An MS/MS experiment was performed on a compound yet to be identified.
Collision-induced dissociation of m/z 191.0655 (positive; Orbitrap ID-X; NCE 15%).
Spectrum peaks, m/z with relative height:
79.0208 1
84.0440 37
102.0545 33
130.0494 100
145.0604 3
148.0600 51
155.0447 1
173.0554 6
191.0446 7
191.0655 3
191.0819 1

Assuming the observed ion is [M+H]+, M is 191.0655 - 1.0073 = 190.0582 Da.
The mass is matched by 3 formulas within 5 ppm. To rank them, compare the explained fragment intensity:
C6H10N2O5 -3.9 ppm, 99%
C7H11FN2OS +3.2 ppm, 16%
C9H15ClS -0.4 ppm, 0%
Alternative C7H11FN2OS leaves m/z 130.0494 unexplained; C6H10N2O5 annotates it as C5H8NO3+.
With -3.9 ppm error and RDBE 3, C6H10N2O5 fits the fragments better than the alternatives.
Sub-formulas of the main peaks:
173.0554 C6H9N2O4+, loss of water (H2O)
148.0600 C5H10NO4+, loss of isocyanic acid (CHNO)
130.0494 C5H8NO3+, loss of CH3NO2
102.0545 C4H8NO2+, loss of C2H3NO3
84.0440 C4H6NO+, loss of C2H5NO4
So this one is Carglumic acid, C6H10N2O5, with SMILES NC(=O)NC(CCC(=O)O)C(=O)O.
Which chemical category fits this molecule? Amino acids, peptides, and analogues
Which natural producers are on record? Homo sapiens, Caenorhabditis elegans
